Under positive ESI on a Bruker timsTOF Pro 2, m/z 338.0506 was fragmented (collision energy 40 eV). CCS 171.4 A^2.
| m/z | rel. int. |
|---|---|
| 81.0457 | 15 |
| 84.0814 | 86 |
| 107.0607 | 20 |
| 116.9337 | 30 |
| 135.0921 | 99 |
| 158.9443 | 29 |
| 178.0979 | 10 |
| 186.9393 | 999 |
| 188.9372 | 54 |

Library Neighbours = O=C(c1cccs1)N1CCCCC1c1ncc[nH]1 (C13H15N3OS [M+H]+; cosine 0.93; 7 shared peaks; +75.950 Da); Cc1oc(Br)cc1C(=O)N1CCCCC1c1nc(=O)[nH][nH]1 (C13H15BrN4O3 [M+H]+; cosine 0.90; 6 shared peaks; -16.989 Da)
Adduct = [M+H]+
Formula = C14H16BrN3O2
Diagnostic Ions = 84.0814 = tetrahydropyridinium (piperidine type)
Smiles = Cc1oc(Br)cc1C(=O)N1CCCCC1c1ncc[nH]1
